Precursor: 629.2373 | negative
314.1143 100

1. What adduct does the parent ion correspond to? [2M-H]-
2. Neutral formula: C16H17N3O4
3. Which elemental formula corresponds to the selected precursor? C32H33N6O8-
4. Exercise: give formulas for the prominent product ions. 314.1143 C16H16N3O4-
5. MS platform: Bruker timsTOF Pro 2
6. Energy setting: 20 eV
7. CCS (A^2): 244.8
